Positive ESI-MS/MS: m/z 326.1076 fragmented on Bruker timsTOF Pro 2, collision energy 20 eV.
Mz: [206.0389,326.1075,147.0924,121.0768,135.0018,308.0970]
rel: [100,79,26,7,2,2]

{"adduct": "[M+H]+", "candidate_formulas": "C11H19NO10 (-1.8 ppm), C16H15N5OS (+1.8 ppm), C14H17FN3O3P (+3.6 ppm), C15H19NO5S (+5.9 ppm); 59 CHNOPSFCl formulas within 10 ppm", "formula": "C16H15N5OS", "fragments": "206.0389 C9H8N3OS+; 147.0924 C9H11N2+; 121.0768 C7H9N2+", "groups": "amide; secondary amine; pyridine; piperazine; thiophene; pyrimidine", "smiles": "O=C(c1ncnc2ccsc12)N1CCNC(c2ccncc2)C1"}
